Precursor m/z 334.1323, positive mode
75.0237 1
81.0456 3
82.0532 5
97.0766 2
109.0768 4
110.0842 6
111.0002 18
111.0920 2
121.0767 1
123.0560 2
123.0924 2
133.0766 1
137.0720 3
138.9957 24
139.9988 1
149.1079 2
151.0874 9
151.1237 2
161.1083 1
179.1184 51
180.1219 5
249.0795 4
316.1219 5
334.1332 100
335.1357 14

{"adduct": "[M+H]+", "formula": "C17H20ClN3O2", "fragments": "316.1219 C17H19ClN3O+, 179.1184 C10H15N2O+, 151.0874 C8H11N2O+, 138.9957 C7H4ClO+, 111.0002 C6H4Cl+, 110.0842 C6H10N2+, 109.0768 C6H9N2+, 82.0532 C4H6N2+", "groups": "amide, benzene ring, imidazole, aryl chloride", "smiles": "CCn1ccnc1C1OCCCC1NC(=O)c1cccc(Cl)c1", "instrument": "Bruker timsTOF Pro 2", "collision_energy": "stepped 20/40/60 eV", "ccs": "180.5"}
